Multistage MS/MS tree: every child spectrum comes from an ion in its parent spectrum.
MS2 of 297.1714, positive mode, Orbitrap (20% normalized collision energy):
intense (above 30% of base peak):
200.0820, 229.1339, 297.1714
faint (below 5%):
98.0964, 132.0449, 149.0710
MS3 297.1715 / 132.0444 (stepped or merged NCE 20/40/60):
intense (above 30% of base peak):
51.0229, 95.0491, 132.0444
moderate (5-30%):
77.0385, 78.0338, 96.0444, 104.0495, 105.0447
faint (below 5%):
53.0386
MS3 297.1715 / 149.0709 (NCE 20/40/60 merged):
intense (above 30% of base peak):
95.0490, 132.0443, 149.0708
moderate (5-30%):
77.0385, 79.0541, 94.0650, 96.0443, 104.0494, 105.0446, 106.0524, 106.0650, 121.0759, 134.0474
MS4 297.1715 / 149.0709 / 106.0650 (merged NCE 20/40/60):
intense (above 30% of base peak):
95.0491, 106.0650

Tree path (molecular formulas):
C17H21N4O+, minus C9H15N3 gives C8H6NO+
C17H21N4O+, minus C9H12N2 gives C8H9N2O+, minus CHNO gives C7H8N+
Adduct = [M+H]+
Formula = C17H20N4O
Smiles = O=C(Nc1cccc(Cn2ccnc2)c1)N1C2CCC1CC2
